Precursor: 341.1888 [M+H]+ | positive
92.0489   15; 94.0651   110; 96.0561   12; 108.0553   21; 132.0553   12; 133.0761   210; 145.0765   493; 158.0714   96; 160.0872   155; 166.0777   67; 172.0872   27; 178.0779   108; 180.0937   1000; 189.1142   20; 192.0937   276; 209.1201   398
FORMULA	C18H21FN6
GROUPS	secondary amine, benzene ring, pyrrolidine, imidazole
SMILES	Cn1c(CNCC2CC(F)CN2c2cccnn2)nc2ccccc21
INSTRUMENT	Bruker timsTOF Pro 2
COLLISION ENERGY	40 eV
CCS	176.4
